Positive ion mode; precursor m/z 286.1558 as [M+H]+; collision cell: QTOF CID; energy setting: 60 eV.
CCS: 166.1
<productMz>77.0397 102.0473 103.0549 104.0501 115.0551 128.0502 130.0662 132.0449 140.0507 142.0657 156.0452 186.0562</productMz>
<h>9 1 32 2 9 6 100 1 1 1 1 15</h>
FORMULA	C16H19N3O2
SMILES	Cc1c(C(=O)N2CCC(N)CC2)c(O)nc2ccccc12
